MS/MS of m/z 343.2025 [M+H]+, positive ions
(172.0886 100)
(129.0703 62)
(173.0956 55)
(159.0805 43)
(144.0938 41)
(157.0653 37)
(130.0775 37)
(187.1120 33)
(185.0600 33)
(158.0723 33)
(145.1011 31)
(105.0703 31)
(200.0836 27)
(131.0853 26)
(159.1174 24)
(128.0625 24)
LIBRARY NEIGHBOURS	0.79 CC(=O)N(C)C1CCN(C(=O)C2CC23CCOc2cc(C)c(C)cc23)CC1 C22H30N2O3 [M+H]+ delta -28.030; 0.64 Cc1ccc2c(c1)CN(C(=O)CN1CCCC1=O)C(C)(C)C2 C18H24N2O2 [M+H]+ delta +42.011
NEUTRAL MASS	342.1943
FORMULA	C20H26N2O3
SMILES	Cc1cc2c(cc1C)C1(CCO2)CC1C(=O)N1CCCN(C)C(=O)C1
INSTRUMENT	Bruker timsTOF Pro 2
COLLISION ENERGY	60 eV
CCS	182.4
